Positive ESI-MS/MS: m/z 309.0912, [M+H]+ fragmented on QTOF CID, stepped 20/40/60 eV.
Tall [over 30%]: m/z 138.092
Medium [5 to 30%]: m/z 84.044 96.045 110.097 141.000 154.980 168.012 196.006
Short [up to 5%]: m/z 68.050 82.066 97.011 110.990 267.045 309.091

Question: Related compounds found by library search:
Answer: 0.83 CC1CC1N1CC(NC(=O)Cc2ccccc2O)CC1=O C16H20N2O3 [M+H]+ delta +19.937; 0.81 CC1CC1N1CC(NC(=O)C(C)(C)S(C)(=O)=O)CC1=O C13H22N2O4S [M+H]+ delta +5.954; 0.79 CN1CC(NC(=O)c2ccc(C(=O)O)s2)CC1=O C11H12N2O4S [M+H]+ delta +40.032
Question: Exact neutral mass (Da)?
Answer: 308.0831
Question: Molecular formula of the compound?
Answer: C14H16N2O4S
Question: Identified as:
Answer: 5-{[1-(2-methylcyclopropyl)-5-oxopyrrolidin-3-yl]carbamoyl}thiophene-2-carboxylic acid
Question: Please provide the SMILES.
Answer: CC1CC1N1CC(NC(=O)c2ccc(C(=O)O)s2)CC1=O
